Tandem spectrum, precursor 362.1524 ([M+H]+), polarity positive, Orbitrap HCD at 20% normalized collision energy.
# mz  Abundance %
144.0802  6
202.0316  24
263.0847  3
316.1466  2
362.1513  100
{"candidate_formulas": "C18H23N3O3S (-2.5 ppm), C9H22F2N7O4P (+3.4 ppm), C12H28ClN3O5S (+3.6 ppm); 40 CHNOPSFCl formulas within 5 ppm", "formula": "C18H23N3O3S", "fragments": "202.0316 C11H8NOS+", "smiles": "CCCc1cc(-c2nc(CC(=O)NC(C(=O)O)C(C)C)cs2)ccn1"}
